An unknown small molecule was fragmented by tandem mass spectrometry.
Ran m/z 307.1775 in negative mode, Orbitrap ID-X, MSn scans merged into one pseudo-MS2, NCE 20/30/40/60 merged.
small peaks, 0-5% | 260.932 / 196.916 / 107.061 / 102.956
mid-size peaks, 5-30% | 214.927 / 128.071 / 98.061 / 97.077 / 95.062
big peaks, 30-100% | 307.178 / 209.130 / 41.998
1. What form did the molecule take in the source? [M-H]-
2. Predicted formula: C15H24N4O3
3. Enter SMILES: C1CCC(c2nnc(C3CCOCC3)o2)N(C(=O)NCC)C1
